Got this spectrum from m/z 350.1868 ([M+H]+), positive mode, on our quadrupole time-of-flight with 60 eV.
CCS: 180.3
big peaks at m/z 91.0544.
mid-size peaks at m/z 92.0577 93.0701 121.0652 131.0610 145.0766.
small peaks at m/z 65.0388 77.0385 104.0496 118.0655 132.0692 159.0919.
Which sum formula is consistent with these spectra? C21H23N3O2. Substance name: 2-{4-[2-(2-methoxyphenyl)acetyl]-1,4-diazepan-1-yl}benzonitrile. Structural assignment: COc1ccccc1CC(=O)N1CCCN(c2ccccc2C#N)CC1.
